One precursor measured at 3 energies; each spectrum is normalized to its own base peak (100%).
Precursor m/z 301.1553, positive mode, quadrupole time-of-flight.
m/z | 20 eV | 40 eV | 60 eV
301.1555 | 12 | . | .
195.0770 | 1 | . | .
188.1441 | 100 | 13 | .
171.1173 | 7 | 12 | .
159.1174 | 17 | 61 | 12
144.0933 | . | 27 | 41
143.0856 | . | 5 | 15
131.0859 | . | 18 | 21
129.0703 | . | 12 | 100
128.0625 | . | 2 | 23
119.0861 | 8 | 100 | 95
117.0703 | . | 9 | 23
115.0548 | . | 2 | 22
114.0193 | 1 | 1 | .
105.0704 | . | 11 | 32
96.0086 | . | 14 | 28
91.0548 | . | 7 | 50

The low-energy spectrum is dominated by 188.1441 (C13H18N+), the high-energy spectrum by 129.0703 (C10H9+).
ADDUCT: [M+H]+
FRAGMENTS: 188.1441 C13H18N+; 171.1173 C13H15+; 159.1174 C12H15+; 144.0933 C11H12+; 143.0856 C11H11+; 131.0859 C10H11+; 129.0703 C10H9+; 128.0625 C10H8+
FORMULA: C17H20N2O3
SMILES: Cc1ccc(C)c(C2CCCN2Cc2nc(C(=O)O)co2)c1
